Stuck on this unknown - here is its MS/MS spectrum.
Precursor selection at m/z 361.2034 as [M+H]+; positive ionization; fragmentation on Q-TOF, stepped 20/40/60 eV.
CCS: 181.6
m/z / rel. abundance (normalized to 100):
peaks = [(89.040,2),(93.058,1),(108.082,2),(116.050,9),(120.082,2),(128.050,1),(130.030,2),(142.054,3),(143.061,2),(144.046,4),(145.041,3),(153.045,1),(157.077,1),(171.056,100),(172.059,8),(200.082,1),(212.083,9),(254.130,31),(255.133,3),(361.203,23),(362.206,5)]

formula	C22H24N4O
smiles	CN(c1ccccc1)C1CCN(C(=O)c2ccnn2-c2ccccc2)CC1
